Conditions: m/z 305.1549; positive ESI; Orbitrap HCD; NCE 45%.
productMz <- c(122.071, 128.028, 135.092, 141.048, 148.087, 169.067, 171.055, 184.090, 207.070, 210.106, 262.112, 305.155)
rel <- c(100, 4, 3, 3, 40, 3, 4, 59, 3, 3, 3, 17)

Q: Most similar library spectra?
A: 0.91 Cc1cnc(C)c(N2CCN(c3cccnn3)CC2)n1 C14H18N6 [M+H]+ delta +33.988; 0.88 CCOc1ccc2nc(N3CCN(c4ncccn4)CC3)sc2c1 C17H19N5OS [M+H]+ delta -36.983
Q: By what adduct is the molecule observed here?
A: [M+H]+
Q: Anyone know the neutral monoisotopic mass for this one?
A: 304.1470
Q: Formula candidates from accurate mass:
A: C11H21FN6OS (-1.8 ppm), C8H19F3N6O3 (+1.8 ppm), C14H20N6S (+2.0 ppm), C12H22FN4O2P (+3.9 ppm); 15 CHNOPSFCl formulas within 5 ppm
Q: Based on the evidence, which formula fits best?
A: C14H20N6S
Q: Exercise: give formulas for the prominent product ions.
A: 262.112 C12H16N5S+; 210.106 C10H16N3S+; 207.070 C9H11N4S+; 184.090 C8H14N3S+; 169.067 C7H11N3S+; 148.087 C8H10N3+; 128.028 C4H6N3S+; 122.071 C6H8N3+
Q: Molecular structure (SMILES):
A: CC(C)(C)c1nnc(N2CCN(c3ncccn3)CC2)s1
